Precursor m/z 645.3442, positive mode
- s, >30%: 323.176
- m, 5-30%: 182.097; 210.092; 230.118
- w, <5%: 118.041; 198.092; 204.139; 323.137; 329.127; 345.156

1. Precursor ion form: [2M+H]+
2. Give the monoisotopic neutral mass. 322.1681
3. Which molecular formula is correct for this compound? C20H22N2O2
4. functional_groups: amide; benzene ring
5. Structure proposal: O=C(Nc1ccccc1)c1ccc(CNC(=O)C2CCCC2)cc1
6. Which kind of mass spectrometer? Bruker timsTOF Pro 2
7. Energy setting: stepped 20/40/60 eV
8. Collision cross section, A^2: 252.1
